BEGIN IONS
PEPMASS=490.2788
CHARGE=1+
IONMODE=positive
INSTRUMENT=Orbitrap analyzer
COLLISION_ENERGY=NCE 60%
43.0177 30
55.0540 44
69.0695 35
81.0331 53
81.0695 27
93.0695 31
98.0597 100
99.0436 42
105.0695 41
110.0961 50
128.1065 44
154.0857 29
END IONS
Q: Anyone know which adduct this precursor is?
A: [M+H-H2O]+
Q: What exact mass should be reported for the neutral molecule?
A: 507.2832
Q: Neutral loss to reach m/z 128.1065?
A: C20H26O6
Q: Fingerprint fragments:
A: 69.0695 = prenyl cation
Q: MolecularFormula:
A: C27H41NO8
Q: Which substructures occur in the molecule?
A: ester, amide, alcohol, epoxide
Q: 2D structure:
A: CC(=O)OC(C)C=CC(=O)NC1CC(C)C(CC=C(C)C=CC2OC(C)(O)CC3(CO3)C2O)OC1C
